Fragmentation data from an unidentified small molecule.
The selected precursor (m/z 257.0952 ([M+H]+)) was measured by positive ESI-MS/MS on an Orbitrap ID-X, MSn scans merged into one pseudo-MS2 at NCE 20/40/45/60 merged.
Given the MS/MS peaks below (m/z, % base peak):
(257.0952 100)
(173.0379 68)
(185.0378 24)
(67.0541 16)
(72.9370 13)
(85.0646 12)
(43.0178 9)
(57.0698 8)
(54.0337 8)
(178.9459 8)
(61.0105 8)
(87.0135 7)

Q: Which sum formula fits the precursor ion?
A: C11H17N2O3S+
Q: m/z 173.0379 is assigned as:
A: C6H9N2O2S+
Q: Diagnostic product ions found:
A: 57.0698 = butyl cation
Q: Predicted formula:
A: C11H16N2O3S
Q: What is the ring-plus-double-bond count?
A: 5
Q: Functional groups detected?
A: ester, methoxy, thiazole
Q: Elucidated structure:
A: COC(=O)c1sc(NCC2CCCO2)nc1C
